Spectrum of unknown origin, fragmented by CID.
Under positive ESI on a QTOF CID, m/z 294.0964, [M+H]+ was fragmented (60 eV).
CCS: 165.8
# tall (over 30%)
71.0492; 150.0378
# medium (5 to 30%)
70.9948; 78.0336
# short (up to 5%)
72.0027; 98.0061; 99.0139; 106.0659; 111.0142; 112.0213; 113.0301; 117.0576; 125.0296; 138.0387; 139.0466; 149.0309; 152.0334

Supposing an [M+H]+ ion, M works out to 294.0964 - 1.0073 = 293.0891 Da.
Elemental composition C15H16FNO2S (+1.9 ppm, RDBE 8), picked from 35 formulas within 10 ppm.
How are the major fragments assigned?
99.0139 C4H5NS+, loss of C11H12FO2
98.0061 C4H4NS+, loss of C11H13FO2
71.0492 C4H7O+, loss of C11H10FNOS
Fragment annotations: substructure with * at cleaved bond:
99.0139 *Cc1csc(*)n1
98.0061 *Cc1csc(*)n1
71.0492 *C1CCCO1
Correct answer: Cc1ccc(OCc2csc(C3CCCO3)n2)cc1F with formula C15H16FNO2S
